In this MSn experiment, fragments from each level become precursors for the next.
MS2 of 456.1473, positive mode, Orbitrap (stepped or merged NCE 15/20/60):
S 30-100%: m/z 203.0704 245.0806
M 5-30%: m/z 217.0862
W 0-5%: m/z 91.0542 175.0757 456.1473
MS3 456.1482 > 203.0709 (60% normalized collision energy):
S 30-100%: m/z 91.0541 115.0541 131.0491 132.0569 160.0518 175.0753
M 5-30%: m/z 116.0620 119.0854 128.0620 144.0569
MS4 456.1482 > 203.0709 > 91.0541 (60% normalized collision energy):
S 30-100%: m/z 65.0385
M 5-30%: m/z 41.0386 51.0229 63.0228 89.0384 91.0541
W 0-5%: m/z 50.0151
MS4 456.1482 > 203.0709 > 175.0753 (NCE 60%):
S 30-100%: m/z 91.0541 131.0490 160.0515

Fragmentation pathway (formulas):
C24H26NO6S+ -(C12H15NO3S)-> C12H11O3+ -(C5H4O3)-> C7H7+
C24H26NO6S+ -(C12H15NO3S)-> C12H11O3+ -(CO)-> C11H11O2+
Question: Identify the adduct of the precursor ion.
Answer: [M+H]+
Question: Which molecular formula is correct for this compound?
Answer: C24H25NO6S
Question: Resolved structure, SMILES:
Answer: Cc1c(CCC(=O)NC(CSCc2ccccc2)C(=O)O)c(=O)oc2c(C)c(O)ccc12
Question: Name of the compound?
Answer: EiM07-29140
